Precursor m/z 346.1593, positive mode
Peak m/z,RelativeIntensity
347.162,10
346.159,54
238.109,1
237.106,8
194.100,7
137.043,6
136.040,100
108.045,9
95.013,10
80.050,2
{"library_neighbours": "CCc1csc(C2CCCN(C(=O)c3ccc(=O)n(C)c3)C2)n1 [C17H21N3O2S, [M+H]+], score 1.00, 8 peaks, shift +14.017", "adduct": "[M+H]+", "candidate_formulas": "C12H29Cl2N5S (-0.1 ppm), C16H28NO3PS (-2.1 ppm), C18H23N3O2S (+2.7 ppm), C19H24NO3P (+7.7 ppm); 59 CHNOPSFCl formulas within 10 ppm", "formula": "C18H23N3O2S", "fragments": "237.106 C12H17N2OS+, 194.100 C11H16NS+, 136.040 C7H6NO2+, 108.045 C6H6NO+", "rdbe": "9", "smiles": "CC(C)c1csc(C2CCCN(C(=O)c3ccc(=O)n(C)c3)C2)n1", "instrument": "Bruker timsTOF Pro 2", "collision_energy": "20/40/60 eV combined", "ccs": "183.8"}
